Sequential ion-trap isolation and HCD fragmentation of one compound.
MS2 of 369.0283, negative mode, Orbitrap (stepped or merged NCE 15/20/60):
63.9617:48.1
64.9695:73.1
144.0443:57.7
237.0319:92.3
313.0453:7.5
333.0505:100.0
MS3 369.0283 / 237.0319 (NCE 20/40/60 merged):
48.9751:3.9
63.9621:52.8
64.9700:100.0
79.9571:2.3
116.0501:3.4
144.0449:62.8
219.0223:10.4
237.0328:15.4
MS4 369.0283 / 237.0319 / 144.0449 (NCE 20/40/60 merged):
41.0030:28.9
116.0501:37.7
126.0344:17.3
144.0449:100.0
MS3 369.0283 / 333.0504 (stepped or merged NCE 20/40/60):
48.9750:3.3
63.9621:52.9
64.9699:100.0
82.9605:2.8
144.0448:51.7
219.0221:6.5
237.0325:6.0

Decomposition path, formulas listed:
C13H13ClF3N2O3S-, minus ClH gives C13H12F3N2O3S-
ADDUCT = [M+Cl]-
FORMULA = C13H13F3N2O3S
SMILES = O=S(=O)(CCC(F)(F)F)NCc1cncc(-c2ccco2)c1
